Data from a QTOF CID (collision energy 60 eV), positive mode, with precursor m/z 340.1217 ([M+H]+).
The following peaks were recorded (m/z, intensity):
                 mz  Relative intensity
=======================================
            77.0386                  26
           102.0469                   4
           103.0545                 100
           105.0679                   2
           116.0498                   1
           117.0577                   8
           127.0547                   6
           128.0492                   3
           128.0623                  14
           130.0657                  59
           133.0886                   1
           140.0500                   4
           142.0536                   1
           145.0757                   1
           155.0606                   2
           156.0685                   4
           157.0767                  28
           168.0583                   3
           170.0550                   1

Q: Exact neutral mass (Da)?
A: 339.1138
Q: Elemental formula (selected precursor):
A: C19H19ClN3O+
Q: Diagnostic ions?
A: 77.0386 = phenyl
Q: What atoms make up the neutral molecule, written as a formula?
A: C19H18ClN3O
Q: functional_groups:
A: amide; benzene ring; pyrazole; aryl chloride
Q: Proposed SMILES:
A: Cc1cc(C)c(NC(=O)Cn2cc(-c3ccccc3)cn2)c(Cl)c1
